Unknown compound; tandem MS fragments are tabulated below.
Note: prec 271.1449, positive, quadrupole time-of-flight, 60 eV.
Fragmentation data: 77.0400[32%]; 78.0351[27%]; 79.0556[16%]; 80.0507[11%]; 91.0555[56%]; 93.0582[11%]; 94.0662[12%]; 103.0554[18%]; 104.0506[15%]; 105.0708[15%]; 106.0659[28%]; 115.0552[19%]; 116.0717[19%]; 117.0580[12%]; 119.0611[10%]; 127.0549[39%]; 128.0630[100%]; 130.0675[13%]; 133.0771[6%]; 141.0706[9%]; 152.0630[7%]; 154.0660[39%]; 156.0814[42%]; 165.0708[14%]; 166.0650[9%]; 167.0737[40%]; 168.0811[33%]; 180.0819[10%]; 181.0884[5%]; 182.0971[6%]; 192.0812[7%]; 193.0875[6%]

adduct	[M+H]+
neutral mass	270.1368
precursor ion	C16H19N2O2+
fragments	168.0811 C12H10N+, 167.0737 C12H9N+, 156.0814 C11H10N+, 154.0660 C11H8N+, 91.0555 C7H7+
diagnostic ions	91.0555 = benzyl/tropylium; 77.0400 = phenyl
formula	C16H18N2O2
rdbe	9
groups	amide; methoxy; benzene ring
smiles	COCC(=O)N1CCn2cccc2C1c1ccccc1
name	2-methoxy-1-{1-phenyl-1H,2H,3H,4H-pyrrolo[1,2-a]pyrazin-2-yl}ethan-1-one
